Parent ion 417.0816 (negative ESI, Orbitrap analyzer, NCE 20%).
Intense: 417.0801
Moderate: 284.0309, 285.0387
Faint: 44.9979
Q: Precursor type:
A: [M-H]-
Q: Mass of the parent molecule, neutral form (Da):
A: 418.0900
Q: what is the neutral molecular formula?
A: C20H18O10
Q: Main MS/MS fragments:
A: 285.0387 C15H9O6-; 284.0309 C15H8O6-
Q: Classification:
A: Phenylpropanoids and polyketides > Flavonoids > Flavonoid glycosides
Q: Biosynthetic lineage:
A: Shikimates and Phenylpropanoids; Flavonoids
Q: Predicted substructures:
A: phenol, alcohol, glycoside, benzene ring
Q: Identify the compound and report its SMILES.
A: OC1C(Oc2c(-c3ccc(O)cc3)oc3cc(O)cc(O)c3c2=O)OCC(O)C1O
